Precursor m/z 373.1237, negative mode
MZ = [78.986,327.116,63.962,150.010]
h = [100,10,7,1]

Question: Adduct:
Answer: [M+HCOO]-
Question: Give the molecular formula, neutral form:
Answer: C15H21FN2O3S
Question: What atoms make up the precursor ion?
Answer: C16H22FN2O5S-
Question: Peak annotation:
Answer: 327.116 C15H20FN2O3S-; 78.986 CH3O2S-; 63.962 O2S-
Question: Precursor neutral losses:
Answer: CH2O2 (formic acid from the adduct) to 327.116
Question: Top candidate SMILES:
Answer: CS(=O)(=O)Cc1ccc(NCC(=O)N2CCCCC2)cc1F
Question: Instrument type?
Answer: Bruker timsTOF Pro 2
Question: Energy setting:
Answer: stepped 20/40/60 eV
Question: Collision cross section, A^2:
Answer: 186.9
